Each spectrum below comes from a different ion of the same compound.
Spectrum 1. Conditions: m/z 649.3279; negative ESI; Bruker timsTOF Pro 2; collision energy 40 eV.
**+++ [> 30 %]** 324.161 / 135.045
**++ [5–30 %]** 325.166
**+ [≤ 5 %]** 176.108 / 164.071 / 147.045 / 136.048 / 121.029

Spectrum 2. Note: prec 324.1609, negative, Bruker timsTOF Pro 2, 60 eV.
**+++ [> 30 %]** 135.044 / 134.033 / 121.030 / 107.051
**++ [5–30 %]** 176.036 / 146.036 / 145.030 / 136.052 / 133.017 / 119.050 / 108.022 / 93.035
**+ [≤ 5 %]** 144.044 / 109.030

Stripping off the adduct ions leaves 325.1676 from 649.3279 as [2M-H]-; 325.1682 from 324.1609 as [M-H]-.
Question: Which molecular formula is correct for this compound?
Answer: C20H23NO3
Question: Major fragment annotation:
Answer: from the [2M-H]- precursor, 324.161 C20H22NO3-; 164.071 C9H10NO2-; 135.045 C8H7O2-
Question: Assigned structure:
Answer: CCCC(C(=O)N1CCOc2ccc(O)cc2C1)c1ccccc1
